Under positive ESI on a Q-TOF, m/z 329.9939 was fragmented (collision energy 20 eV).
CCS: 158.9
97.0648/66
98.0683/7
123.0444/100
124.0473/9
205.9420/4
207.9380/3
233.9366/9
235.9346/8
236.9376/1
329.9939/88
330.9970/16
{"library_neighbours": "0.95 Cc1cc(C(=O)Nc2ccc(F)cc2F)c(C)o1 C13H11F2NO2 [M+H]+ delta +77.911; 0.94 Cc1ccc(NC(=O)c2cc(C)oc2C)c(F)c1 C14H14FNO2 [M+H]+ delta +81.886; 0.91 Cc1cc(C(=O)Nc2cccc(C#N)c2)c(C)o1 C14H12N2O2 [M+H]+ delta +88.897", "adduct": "[M+H]+", "formula": "C13H10BrF2NO2", "fragments": "233.9366 C7H3BrF2NO+; 205.9420 C6H3BrF2N+; 123.0444 C7H7O2+; 97.0648 C6H9O+", "smiles": "Cc1oc(C)cc1C(=O)Nc1c(F)cc(F)cc1Br"}
